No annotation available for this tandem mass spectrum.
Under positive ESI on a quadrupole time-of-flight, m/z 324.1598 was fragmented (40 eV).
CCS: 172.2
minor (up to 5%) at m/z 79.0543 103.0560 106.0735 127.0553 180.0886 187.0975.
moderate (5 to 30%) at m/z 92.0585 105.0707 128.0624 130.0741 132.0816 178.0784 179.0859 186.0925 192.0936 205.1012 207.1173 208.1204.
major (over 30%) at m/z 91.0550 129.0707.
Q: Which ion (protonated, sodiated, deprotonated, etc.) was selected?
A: [M+H]+
Q: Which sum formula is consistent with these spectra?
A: C20H21NO3
Q: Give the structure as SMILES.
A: O=C(O)CCC(=O)N1CCc2ccccc2C1Cc1ccccc1
